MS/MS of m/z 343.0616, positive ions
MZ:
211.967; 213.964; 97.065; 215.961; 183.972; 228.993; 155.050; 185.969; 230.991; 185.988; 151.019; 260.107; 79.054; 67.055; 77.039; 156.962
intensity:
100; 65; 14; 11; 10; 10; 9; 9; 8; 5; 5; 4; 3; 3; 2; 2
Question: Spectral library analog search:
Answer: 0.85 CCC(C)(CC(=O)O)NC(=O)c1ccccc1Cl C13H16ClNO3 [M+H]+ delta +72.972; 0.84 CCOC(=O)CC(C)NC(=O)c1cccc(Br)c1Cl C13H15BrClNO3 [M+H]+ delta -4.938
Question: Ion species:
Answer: [M+H]+
Question: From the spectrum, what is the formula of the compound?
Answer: C15H16Cl2N2O3
Question: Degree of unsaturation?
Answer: 8
Question: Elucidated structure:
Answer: c12ccc(Cl)cc1c(Cl)c(C(=O)NC1(CO)CCOCC1)[nH]2
Question: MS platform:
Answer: Bruker timsTOF Pro 2
Question: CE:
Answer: 40 eV
Question: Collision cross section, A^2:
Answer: 176.7
